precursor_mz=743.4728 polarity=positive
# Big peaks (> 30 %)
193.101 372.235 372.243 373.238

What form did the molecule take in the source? [2M+H]+. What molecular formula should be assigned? C20H29N5O2. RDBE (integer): 9. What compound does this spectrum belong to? 4-{1-[(2R,3R)-2-(1-ethyl-1H-imidazol-2-yl)oxolane-3-carbonyl]pyrrolidin-2-yl}-1,3,5-trimethyl-1H-pyrazole. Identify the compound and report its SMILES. CCn1ccnc1C1OCCC1C(=O)N1CCCC1c1c(C)nn(C)c1C. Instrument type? Bruker timsTOF Pro 2. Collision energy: stepped 20/40/60 eV. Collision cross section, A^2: 254.7.
